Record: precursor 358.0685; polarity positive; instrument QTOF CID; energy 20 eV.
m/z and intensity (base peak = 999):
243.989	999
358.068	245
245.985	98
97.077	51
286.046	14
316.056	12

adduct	[M+H]+
formula	C17H15N3O2S2
smiles	O=C1CCN(C(=O)c2ccc(-c3nc4ccccc4s3)s2)CCN1
